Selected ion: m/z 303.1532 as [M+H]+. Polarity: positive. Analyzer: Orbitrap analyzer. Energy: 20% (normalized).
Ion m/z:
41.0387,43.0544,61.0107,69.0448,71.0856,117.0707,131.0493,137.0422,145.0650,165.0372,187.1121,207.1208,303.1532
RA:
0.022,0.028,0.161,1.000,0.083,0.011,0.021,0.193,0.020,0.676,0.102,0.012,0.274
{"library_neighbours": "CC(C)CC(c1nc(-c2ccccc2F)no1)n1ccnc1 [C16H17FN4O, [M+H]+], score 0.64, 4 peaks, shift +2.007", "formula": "C17H22N2OS", "rdbe": "8", "smiles": "CCCCCOc1ccccc1C(=CSC)n1ccnc1", "name": "Neticonazole"}
